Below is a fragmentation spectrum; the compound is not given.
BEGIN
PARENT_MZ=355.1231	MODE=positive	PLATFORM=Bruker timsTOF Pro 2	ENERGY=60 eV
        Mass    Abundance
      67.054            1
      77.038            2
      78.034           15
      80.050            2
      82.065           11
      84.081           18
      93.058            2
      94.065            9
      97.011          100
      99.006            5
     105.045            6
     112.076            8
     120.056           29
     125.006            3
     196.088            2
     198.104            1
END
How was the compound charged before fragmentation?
[M+H]+
Empirical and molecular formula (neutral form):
C18H18N4O2S
Enter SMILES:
c1(-c2ccccn2)noc(C2CCN(C(=O)Cc3ccsc3)CC2)n1
